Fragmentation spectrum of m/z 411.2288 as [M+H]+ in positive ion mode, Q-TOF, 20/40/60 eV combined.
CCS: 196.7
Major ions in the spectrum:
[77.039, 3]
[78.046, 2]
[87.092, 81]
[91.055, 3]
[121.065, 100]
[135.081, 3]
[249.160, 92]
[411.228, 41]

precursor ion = C24H31N2O4+
diagnostic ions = 121.065 = methoxybenzyl; 91.055 = benzyl/tropylium; 77.039 = phenyl
formula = C24H30N2O4
smiles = O=C(CCc1ccc(OC)cc1)N1CCN(C(=O)CCc2ccc(OC)cc2)CC1
name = 3-(4-methoxyphenyl)-1-{4-[3-(4-methoxyphenyl)propanoyl]piperazin-1-yl}propan-1-one
